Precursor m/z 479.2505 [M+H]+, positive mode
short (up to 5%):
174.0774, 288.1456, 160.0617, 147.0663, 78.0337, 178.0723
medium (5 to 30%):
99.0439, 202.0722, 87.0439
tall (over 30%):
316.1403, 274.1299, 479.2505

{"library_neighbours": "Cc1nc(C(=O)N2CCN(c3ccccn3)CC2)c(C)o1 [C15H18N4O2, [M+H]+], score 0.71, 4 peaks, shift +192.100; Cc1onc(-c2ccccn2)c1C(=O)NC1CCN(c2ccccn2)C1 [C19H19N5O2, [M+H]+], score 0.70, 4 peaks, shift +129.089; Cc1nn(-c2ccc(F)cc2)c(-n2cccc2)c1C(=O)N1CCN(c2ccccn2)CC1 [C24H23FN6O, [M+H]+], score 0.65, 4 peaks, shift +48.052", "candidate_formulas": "C15H36ClFN8O6 (+0.4 ppm), C31H36ClFO (-1.4 ppm), C24H30N8O3 (-1.8 ppm); 97 CHNOPSFCl formulas within 5 ppm", "formula": "C24H30N8O3", "smiles": "O=C(CCc1nnc2ccc(N3CCC4(CC3)OCCO4)nn12)N1CCN(c2ccccn2)CC1", "instrument": "Orbitrap ID-X, MSn scans merged into one pseudo-MS2", "collision_energy": "merged NCE 20/40/45/60"}
